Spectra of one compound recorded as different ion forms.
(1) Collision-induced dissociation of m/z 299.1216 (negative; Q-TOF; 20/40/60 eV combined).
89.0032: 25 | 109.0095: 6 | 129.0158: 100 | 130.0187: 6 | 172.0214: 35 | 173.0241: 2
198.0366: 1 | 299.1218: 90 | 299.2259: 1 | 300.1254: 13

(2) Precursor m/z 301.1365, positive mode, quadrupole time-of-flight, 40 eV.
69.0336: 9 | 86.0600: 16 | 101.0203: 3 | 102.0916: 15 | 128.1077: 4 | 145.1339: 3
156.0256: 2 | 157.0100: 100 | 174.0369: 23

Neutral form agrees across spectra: 300.1289 from 299.1216 as [M-H]-, 300.1292 from 301.1365 as [M+H]+.
{"formula": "C14H18F2N2O3", "fragments": "from the [M+H]+ precursor, 174.0369 C7H6F2NO2+; 157.0100 C7H3F2O2+; 102.0916 C5H12NO+; 86.0600 C4H8NO+; 69.0336 C4H5O+", "smiles": "CC(C)NC(=O)CC(C)NC(=O)c1c(O)cc(F)cc1F"}
